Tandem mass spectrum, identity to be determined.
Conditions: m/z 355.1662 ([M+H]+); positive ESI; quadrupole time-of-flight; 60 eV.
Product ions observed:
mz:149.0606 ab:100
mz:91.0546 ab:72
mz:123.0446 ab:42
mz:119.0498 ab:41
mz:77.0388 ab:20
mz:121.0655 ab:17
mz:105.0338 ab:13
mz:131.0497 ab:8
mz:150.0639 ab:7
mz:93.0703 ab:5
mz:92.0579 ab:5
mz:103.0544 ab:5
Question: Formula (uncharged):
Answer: C20H22N2O4
Question: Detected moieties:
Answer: amide; benzene ring
Question: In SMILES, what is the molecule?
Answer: c1cccc(C(=O)NCCC(=O)NCc2ccc3c(c2)OCCO3)c1C
